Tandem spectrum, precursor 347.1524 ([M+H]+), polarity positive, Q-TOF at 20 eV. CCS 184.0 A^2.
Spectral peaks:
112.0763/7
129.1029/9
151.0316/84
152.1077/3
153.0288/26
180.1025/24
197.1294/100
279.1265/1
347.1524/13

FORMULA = C19H23ClN2O2
SMILES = C1CC(C(=O)NC2CCc3cc(Cl)ccc32)CCN1C(=O)C1CC1
